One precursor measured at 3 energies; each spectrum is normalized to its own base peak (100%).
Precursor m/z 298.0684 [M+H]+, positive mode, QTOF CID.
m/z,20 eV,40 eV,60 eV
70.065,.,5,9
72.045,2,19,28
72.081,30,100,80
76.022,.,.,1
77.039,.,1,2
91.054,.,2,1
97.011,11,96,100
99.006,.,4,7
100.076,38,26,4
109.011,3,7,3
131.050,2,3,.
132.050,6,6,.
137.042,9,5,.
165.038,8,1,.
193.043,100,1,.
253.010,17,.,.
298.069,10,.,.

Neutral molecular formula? C12H15N3O2S2. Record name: N,N-dimethyl-2-({5-[(thiophen-2-yl)methyl]-1,3,4-oxadiazol-2-yl}sulfanyl)propanamide. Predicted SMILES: CC(Sc1nnc(Cc2cccs2)o1)C(=O)N(C)C.
